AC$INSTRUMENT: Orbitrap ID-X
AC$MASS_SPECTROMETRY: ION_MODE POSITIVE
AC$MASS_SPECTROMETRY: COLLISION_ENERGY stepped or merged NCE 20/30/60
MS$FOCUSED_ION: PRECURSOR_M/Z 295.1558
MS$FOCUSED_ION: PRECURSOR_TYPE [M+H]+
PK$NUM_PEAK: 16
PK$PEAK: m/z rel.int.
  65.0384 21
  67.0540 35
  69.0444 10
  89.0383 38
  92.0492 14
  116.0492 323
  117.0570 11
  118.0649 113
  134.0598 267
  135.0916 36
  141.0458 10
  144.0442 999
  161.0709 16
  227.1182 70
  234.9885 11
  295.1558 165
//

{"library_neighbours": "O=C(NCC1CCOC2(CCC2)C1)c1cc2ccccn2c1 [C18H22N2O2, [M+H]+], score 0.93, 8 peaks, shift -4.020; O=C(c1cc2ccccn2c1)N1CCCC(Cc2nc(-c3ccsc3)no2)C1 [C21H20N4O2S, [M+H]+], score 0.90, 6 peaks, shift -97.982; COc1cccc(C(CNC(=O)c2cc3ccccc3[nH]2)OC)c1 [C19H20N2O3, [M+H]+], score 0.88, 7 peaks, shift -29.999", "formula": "C17H18N4O", "fragments": "227.1182 C14H15N2O+, 144.0442 C9H6NO+, 135.0916 C8H11N2+, 118.0649 C8H8N+, 116.0492 C8H6N+, 67.0540 C5H7+", "smiles": "O=C(NC1CC(Cn2cccn2)C1)c1cc2ccccn2c1"}
